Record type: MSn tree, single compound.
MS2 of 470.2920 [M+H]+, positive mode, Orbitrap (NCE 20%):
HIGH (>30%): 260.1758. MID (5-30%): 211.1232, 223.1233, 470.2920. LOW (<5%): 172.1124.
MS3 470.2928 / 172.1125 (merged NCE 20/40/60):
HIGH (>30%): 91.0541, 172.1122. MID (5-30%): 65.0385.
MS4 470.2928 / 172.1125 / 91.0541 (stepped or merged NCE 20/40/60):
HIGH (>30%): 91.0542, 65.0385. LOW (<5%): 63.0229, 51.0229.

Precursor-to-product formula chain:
C29H36N5O+, minus C17H22N4O gives C12H14N+, minus C5H7N gives C7H7+
Question: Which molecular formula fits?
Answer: C29H35N5O
Question: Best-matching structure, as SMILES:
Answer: Cc1ccc(-n2cc(C3=CCN(CC(=O)NC4CCN(Cc5ccccc5)CC4)CC3)cn2)cc1
Question: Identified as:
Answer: N-(1-BENZYLPIPERIDIN-4-YL)-2-{4-[1-(4-METHYLPHENYL)-1H-PYRAZOL-4-YL]-1,2,3,6-TETRAHYDROPYRIDIN-1-YL}ACETAMIDE
